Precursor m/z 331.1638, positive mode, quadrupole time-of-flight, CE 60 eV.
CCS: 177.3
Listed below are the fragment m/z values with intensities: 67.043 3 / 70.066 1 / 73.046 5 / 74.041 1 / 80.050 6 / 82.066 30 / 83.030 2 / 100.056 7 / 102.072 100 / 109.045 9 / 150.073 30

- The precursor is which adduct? [M+H]+
- Which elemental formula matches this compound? C16H21F3N2O2
- Any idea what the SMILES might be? CCN(Cc1cccc(F)c1)C(=O)CN1CCC(OC(F)F)C1
